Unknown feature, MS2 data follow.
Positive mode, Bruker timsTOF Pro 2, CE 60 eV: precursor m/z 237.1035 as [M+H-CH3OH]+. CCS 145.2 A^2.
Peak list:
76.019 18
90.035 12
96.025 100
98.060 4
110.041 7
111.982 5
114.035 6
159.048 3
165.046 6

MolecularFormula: C13H17FN2O3. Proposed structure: COCC1CC(OC)CN1C(=O)c1ccc(F)cn1.
